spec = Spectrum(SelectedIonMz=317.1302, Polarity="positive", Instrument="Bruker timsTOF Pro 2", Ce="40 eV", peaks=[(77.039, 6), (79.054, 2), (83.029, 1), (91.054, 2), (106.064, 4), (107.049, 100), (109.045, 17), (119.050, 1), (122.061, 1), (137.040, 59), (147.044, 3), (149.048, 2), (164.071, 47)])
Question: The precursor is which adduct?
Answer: [M+H]+
Question: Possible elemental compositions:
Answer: C11H23Cl2FN4O (-1.2 ppm), C17H17FN2O3 (+1.9 ppm), C14H24ClF3S (-3.2 ppm), C9H22ClFN6OS (-6.1 ppm), C11H22ClFN2O5 (+8.8 ppm); 52 CHNOPSFCl formulas within 10 ppm
Question: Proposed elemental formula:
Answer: C17H17FN2O3
Question: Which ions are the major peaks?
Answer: 137.040 C8H6FO+, 109.045 C7H6F+, 107.049 C7H7O+, 106.064 C7H8N+, 77.039 C6H5+
Question: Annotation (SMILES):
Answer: Cc1cc(C(=O)NCc2cccc(OCC(N)=O)c2)ccc1F
